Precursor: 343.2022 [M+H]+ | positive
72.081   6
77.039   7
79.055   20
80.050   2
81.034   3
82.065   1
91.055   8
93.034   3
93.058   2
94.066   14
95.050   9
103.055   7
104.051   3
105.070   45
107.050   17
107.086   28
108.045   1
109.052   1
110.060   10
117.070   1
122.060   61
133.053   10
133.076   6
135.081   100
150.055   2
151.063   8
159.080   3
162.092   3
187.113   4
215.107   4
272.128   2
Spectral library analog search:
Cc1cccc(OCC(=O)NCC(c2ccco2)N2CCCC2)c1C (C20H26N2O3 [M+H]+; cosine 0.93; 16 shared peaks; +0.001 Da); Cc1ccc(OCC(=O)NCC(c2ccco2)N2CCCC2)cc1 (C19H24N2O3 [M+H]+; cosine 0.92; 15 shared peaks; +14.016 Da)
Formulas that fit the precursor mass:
C20H26N2O3 (+1.7 ppm), C17H33ClF2S (-3.0 ppm), C17H30ClF3O (+3.5 ppm); 38 CHNOPSFCl formulas within 10 ppm
Formula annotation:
C20H26N2O3
Which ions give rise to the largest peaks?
135.081 C9H11O+, 122.060 C7H8NO+, 105.070 C8H9+
Identify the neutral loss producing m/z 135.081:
C11H16N2O2
Putative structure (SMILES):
CCc1ccc(OCC(=O)NCC(c2ccco2)N2CCCC2)cc1
MS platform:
Bruker timsTOF Pro 2
Collision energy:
40 eV
CCS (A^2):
189.0
